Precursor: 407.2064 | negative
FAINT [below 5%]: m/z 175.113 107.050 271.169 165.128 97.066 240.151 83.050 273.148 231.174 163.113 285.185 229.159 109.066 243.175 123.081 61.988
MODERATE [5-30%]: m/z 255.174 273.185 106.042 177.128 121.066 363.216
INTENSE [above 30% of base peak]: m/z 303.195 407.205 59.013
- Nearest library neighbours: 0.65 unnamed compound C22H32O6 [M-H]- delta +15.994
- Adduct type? [M-H]-
- Which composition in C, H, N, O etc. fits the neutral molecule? C22H32O7
- What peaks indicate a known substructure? 59.013 = acetate or sugar cross-ring ion
- What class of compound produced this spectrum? Organoheterocyclic compounds / Naphthofurans
- Any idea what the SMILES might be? CC(=O)OC1C(O)C2C(C)C3=CC(=O)OC3(O)CC2C2(C)CCCC(C)(CO)C12
- Instrument: Orbitrap ID-X, MSn scans merged into one pseudo-MS2
- CE: stepped or merged NCE 20/40/45/60
